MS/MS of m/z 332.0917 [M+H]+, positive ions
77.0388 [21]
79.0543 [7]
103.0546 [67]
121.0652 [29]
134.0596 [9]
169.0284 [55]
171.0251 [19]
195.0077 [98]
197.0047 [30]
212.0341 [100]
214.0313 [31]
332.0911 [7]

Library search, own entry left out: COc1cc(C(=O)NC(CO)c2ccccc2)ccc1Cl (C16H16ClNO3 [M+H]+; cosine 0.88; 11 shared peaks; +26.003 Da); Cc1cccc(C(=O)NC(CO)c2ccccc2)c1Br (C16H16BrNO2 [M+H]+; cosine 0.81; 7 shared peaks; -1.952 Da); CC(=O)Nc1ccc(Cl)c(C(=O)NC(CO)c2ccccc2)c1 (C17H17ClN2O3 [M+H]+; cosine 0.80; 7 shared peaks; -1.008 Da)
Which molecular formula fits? C15H14ClN5O2
Deduced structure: O=C(Nc1nc2ccc(Cl)cn2n1)NC(CO)c1ccccc1
MS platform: Bruker timsTOF Pro 2
Which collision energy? 20/40/60 eV combined
CCS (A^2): 177.9
